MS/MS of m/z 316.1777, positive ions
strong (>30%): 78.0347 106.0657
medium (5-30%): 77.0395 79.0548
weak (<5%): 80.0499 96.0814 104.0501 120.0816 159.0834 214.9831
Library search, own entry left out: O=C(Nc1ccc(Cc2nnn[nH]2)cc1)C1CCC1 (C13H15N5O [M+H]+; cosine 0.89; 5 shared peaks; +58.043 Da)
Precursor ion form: [M+H]+
Formulas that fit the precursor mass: C16H21N5O2 (+2.9 ppm), C8H26ClN9S (-5.1 ppm), C13H22F5N3 (-9.4 ppm), C10H26ClN5O4 (+9.8 ppm); 24 CHNOPSFCl formulas within 10 ppm
Which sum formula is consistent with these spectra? C16H21N5O2
Major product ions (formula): 106.0657 C7H8N+, 78.0347 C5H4N+, 77.0395 C6H5+
Please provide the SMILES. CCc1cccnc1C(=O)N1CCCC(O)(Cn2ccnn2)C1
MS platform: Bruker timsTOF Pro 2
Which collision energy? 60 eV
Collision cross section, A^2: 166.9
